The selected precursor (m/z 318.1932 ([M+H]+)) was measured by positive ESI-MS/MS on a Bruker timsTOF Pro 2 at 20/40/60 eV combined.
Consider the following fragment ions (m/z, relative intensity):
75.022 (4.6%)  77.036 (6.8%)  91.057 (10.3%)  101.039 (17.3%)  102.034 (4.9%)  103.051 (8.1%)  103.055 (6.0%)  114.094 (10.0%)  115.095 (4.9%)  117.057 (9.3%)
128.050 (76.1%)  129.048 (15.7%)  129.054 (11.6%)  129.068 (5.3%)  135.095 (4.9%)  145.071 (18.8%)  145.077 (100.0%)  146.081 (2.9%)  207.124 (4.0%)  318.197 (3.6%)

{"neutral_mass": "317.1852", "precursor_ion": "C16H24N5O2+", "fragments": "117.057 C8H7N+; 103.055 C8H7+; 101.039 C8H5+; 75.022 C6H3+", "formula": "C16H23N5O2", "rdbe": "8", "groups": "methoxy; secondary amine; benzene ring", "smiles": "COC1(CNC(C)c2ccc(-n3cnnn3)cc2)CCOCC1"}
